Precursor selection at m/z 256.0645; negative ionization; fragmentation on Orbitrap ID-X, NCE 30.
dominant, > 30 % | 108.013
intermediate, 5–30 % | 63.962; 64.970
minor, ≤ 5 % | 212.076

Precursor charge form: [M-H]-
Write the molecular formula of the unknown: C11H15NO4S
SMILES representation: Cc1cc(C(=O)O)cc(S(=O)(=O)N(C)C)c1C
